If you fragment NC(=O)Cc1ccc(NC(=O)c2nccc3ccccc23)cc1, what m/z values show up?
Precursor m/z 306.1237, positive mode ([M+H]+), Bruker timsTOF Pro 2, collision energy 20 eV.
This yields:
+++ [above 30% of base peak]: 128.0501 [C9H6N+] 156.0453 [C10H6NO+] 174.0556 288.1141 [C18H14N3O+] 306.1241 [C18H16N3O2+]
++ [5-30%]: 146.0608 [C9H8NO+] 261.1028 [C17H13N2O+]
+ [below 5%]: 106.0655 [C7H8N+] 173.0723 [C10H9N2O+]
